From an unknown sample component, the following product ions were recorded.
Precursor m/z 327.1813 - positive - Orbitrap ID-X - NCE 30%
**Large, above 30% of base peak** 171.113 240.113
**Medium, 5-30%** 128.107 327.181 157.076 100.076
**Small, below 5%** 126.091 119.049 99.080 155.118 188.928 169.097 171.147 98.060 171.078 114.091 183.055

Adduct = [M+H]+
Formula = C18H22N4O2
Name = 2-(4-methylphenyl)-5-{[3-(4-morpholinyl)propyl]amino}-1,3-oxazole-4-carbonitrile
Smiles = N#Cc1nc(-c2ccc(C)cc2)oc1NCCCN1CCOCC1
